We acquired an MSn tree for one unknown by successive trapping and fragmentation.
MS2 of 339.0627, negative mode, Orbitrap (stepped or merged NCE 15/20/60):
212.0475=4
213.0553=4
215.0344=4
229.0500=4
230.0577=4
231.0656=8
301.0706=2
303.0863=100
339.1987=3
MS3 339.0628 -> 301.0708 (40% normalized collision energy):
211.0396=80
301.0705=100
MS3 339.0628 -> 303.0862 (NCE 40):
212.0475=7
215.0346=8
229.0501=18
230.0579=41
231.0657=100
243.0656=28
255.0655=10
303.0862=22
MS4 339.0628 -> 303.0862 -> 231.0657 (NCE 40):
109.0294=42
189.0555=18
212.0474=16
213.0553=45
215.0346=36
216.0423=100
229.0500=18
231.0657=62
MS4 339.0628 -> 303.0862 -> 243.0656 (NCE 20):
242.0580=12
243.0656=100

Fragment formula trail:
C16H16ClO6- -(ClH3)-> C16H13O6-
C16H16ClO6- -(ClH)-> C16H15O6- -(C3H4O2)-> C13H11O4-
C16H16ClO6- -(ClH)-> C16H15O6- -(C2H4O2)-> C14H11O4-
adduct: [M+Cl]-
formula: C16H16O6
class: Organooxygen compounds / Ethers
np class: Shikimates and Phenylpropanoids / Isoflavonoids
name: (R)-7-(Hydroxymethyl)-7,8-dihydro-6H-dibenzo[b,d]oxocine-3,7,10,11-tetraol
smiles: c1cc(O)cc2c1-c1cc(O)c(O)cc1CC(O)(CO)CO2
